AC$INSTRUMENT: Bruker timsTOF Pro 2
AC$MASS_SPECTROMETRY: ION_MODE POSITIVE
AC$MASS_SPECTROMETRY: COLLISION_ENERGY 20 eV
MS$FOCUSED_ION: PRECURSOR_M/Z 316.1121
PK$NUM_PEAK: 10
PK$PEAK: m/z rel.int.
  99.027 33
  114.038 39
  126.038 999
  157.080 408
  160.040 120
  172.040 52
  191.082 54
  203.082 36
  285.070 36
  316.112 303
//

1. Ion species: [M+H]+
2. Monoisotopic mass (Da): 315.1041
3. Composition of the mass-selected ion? C16H18N3O2S+
4. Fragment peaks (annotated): 160.040 C9H6NO2+, 157.080 C7H13N2S+, 126.038 C6H8NS+
5. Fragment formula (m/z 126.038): C6H8NS+
6. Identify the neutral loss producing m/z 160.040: C7H12N2S
7. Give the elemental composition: C16H17N3O2S
8. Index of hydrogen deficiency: 10
9. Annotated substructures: amide; benzene ring; thiazole
10. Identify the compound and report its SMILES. CCc1cnc(CN(C)C(=O)Cc2noc3ccccc23)s1
